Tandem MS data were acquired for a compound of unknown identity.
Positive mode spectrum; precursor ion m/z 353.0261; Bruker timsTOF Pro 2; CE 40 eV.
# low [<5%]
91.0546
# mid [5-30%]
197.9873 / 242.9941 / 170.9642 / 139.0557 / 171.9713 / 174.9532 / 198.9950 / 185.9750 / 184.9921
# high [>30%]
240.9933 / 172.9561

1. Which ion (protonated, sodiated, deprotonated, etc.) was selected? [M+H]+
2. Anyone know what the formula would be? C16H11Cl2FN2O2
3. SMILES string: c1(F)ccccc1OC(C)c1nnc(-c2ccc(Cl)cc2Cl)o1
